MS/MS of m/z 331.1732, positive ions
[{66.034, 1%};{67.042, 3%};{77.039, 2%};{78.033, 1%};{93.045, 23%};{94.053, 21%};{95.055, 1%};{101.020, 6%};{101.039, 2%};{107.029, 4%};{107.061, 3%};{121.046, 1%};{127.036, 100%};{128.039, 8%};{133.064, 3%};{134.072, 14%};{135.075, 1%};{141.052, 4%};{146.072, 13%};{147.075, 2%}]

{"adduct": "[M+H]+", "neutral_mass": "330.1656", "candidate_formulas": "C18H20F2N4 (+1.0 ppm), C20H26O2S (+1.7 ppm), C8H18F4N10 (+2.2 ppm), C16H26O7 (-5.8 ppm), C17H28Cl2N2 (+9.0 ppm); 45 CHNOPSFCl formulas within 10 ppm", "formula": "C18H20F2N4", "precursor_ion": "C18H21F2N4+", "fragments": "146.072 C8H8N3+, 141.052 C8H7F2+, 134.072 C7H8N3+, 127.036 C7H5F2+, 107.029 C7H4F+", "smiles": "CC(C)C(NCCc1nnc2ccccn12)c1ccc(F)c(F)c1", "instrument": "Bruker timsTOF Pro 2", "collision_energy": "60 eV", "ccs": "178.3"}
